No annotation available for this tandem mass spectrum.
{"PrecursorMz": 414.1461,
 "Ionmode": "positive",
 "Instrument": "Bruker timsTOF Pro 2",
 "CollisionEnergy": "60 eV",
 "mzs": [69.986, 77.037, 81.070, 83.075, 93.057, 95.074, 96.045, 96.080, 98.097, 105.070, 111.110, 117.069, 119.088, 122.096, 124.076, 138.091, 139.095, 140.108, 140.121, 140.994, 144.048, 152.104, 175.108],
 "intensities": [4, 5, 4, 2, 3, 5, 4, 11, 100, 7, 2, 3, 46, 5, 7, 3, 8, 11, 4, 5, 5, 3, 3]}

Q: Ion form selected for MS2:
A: [M+Na]+
Q: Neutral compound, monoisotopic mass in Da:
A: 391.1566
Q: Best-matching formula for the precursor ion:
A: C19H25N3NaO4S+
Q: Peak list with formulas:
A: 144.048 C6H10NOS+, 140.108 C8H14NO+, 124.076 C7H10NO+, 98.097 C6H12N+, 96.080 C6H10N+
Q: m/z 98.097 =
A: C6H12N+
Q: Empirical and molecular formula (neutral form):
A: C19H25N3O4S
Q: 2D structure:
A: CCCS(=O)(=O)CC(=O)N1CCCCCC1c1noc(-c2ccccc2)n1
